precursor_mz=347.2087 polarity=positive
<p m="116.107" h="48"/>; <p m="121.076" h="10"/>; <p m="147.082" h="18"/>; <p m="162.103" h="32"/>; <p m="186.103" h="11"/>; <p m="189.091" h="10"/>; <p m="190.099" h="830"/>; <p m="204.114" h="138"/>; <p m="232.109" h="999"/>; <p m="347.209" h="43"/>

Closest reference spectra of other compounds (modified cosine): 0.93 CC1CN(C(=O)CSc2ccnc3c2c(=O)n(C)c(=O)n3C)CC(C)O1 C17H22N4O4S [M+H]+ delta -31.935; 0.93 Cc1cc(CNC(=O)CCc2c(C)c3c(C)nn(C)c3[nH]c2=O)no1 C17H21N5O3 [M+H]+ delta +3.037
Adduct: [M+H]+
Which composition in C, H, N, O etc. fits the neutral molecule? C18H26N4O3
Assign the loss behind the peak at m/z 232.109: C6H13NO
Structural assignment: Cc1nn(C)c2[nH]c(=O)c(CCC(=O)N3CC(C)OC(C)C3)c(C)c12
Which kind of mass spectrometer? Bruker timsTOF Pro 2
Collision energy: 20/40/60 eV combined
Collision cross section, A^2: 189.7
